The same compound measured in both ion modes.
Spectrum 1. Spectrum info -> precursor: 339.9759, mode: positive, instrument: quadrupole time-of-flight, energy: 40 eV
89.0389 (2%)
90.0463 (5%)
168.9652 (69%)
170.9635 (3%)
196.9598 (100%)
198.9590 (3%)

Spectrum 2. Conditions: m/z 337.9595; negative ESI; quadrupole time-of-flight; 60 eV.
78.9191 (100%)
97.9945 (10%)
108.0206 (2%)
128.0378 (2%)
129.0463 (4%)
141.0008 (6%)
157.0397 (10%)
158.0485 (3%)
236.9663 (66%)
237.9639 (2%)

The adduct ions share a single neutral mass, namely 338.9686 from 339.9759 as [M+H]+, 338.9668 from 337.9595 as [M-H]-.
What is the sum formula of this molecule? C12H10BrN3O2S
Major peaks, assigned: from the [M+H]+ precursor, 196.9598 C8H6BrO+, 168.9652 C7H6Br+, 90.0463 C7H6+
Top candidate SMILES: Cc1cc(Br)cc(C(=O)Nc2ncc(C(N)=O)s2)c1
